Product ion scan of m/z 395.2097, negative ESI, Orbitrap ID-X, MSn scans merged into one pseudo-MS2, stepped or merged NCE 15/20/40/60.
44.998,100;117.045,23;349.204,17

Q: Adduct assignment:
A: [M+HCOO]-
Q: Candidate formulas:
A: C18H27FN4O2 (-0.9 ppm), C13H28ClFN8 (+1.6 ppm), C21H26N4O (+2.4 ppm), C11H27FN10S (-2.8 ppm), C15H28F2N4O3 (-4.1 ppm); 14 CHNOPSFCl formulas within 5 ppm
Q: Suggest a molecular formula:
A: C21H26N4O
Q: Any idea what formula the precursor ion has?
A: C22H27N4O3-
Q: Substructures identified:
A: amide; primary amine; benzene ring; imidazole
Q: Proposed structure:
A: CC(C)(C)C(N)C(=O)NCc1cccc(Cn2cnc3ccccc32)c1
